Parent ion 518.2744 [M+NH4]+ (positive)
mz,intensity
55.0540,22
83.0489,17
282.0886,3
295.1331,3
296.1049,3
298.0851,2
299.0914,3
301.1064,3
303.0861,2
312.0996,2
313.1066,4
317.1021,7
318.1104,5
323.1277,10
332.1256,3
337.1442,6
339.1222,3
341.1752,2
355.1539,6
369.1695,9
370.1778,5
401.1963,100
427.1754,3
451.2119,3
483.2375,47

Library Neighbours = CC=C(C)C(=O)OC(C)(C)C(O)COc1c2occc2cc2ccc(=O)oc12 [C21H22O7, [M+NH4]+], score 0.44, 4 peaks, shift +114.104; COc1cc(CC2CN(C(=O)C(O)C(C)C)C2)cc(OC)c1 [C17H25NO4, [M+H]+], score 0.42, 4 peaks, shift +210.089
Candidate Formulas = C23H41N4O2PS2 (-0.6 ppm), C28H36O8 (-0.9 ppm), C26H36ClF3N2O2 (-2.3 ppm), C24H44Cl2FO3P (+3.3 ppm), C14H36ClF3N10O2S (+4.3 ppm); 118 CHNOPSFCl formulas within 5 ppm
Formula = C28H36O8
Precursor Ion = C28H40NO8+
Fragments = 483.2375 C28H35O7+; 401.1963 C23H29O6+; 55.0540 C4H7+
Class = Phenylpropanoids and polyketides > Tannins
Np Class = Shikimates and Phenylpropanoids > Lignans > Dibenzocyclooctadienes lignans
Smiles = CC=C(C)C(=O)Oc1c(OC)c(OC)cc2c1-c1c(cc(OC)c(OC)c1OC)CC(C)(O)C(C)C2
Reported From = Schisandra chinensis
Instrument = Orbitrap ID-X, MSn scans merged into one pseudo-MS2
Collision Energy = stepped or merged NCE 15/20/40/60
